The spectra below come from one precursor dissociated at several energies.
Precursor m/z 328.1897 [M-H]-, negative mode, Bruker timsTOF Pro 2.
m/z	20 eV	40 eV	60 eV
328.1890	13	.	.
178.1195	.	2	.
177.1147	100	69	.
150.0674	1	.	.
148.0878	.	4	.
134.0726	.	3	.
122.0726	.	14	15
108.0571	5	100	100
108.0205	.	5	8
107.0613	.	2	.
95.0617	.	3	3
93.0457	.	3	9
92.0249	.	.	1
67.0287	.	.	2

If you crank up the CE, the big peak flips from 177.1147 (C9H13N4-) to 108.0571 (C5H6N3-).
formula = C16H23N7O
smiles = Cc1nccc(N2CCN(C(=O)Nc3cnn(C(C)C)c3)CC2)n1
